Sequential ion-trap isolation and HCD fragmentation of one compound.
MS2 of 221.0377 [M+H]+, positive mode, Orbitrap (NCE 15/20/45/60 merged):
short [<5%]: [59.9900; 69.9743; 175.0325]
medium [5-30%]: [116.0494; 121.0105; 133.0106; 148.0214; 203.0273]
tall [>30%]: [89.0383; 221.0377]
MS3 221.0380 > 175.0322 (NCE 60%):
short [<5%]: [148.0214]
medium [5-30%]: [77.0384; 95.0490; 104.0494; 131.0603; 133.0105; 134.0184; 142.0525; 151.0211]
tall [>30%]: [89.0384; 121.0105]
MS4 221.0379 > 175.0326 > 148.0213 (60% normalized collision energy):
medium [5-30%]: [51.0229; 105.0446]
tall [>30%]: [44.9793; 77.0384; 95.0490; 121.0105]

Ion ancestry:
C10H9N2O2S+ -(CH2O2)-> C9H7N2S+ -(CHN)-> C8H6NS+
What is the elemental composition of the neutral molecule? C10H8N2O2S. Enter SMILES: Nc1nc(C(=O)O)c(-c2ccccc2)s1.
